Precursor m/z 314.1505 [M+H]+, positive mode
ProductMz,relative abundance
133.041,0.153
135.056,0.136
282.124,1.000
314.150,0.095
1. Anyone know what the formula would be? C17H19N3O3
2. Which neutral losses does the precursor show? CH4O (methanol) to 282.124
3. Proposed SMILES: COC(=O)c1cccc(CCNC(=O)c2n[nH]c3c2CCC3)c1
4. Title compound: methyl 3-[2-({1H,4H,5H,6H-cyclopenta[c]pyrazol-3-yl}formamido)ethyl]benzoate
5. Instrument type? Bruker timsTOF Pro 2
6. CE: 20 eV
7. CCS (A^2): 172.6
